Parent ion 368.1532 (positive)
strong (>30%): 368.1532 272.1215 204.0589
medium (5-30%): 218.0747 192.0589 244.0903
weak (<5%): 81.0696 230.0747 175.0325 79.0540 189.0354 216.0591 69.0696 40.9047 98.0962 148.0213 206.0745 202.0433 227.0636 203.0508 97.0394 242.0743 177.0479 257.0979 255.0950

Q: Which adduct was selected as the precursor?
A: [M+H]+
Q: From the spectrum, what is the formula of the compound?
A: C19H21N5OS
Q: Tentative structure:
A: n1cnc2sc3c(c2c1N1CCC(COc2cnccn2)CC1)CCC3
Q: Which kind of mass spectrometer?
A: Orbitrap ID-X
Q: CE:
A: stepped or merged NCE 20/45/60
